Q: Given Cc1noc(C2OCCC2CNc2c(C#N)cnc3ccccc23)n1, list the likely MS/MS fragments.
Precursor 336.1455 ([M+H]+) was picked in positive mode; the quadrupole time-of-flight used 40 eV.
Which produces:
{182.072=100 (C11H8N3+) | 181.064=15 | 170.072=7 (C10H8N3+) | 167.082=38 (C8H11N2O2+) | 157.076=3 (C10H9N2+) | 83.049=6 (C5H7O+) | 83.024=4 (C3H3N2O+) | 69.045=53 (C3H5N2+)}
CCS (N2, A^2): 176.7
